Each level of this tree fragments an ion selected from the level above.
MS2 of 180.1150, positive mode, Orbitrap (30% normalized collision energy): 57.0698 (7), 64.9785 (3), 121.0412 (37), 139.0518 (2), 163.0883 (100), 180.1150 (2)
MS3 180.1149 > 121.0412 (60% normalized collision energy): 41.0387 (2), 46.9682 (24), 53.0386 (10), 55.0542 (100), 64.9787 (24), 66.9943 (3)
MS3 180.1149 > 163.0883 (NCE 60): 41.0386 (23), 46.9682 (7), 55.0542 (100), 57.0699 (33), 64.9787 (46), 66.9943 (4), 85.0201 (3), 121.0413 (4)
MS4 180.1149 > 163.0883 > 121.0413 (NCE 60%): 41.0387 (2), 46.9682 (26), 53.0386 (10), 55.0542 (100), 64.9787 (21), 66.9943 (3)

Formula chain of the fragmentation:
C7H19NO2P+ -(C3H9N)-> C4H10O2P+
C7H19NO2P+ -(H3N)-> C7H16O2P+ -(C3H6)-> C4H10O2P+
Adduct: [M+H]+
Formula: C7H18NO2P
Smiles: CCCCP(=O)(O)CCCN
